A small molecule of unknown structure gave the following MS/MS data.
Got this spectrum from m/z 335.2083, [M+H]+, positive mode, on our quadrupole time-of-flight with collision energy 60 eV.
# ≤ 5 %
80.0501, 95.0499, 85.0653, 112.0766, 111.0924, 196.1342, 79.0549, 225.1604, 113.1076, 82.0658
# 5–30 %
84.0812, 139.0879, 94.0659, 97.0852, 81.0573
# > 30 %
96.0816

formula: C17H26N4O3
smiles: O=C(NC1CCCN(Cc2noc(C3CC3)n2)C1)C1(O)CCCC1
name: N-{1-[(5-cyclopropyl-1,2,4-oxadiazol-3-yl)methyl]piperidin-3-yl}-1-hydroxycyclopentane-1-carboxamide
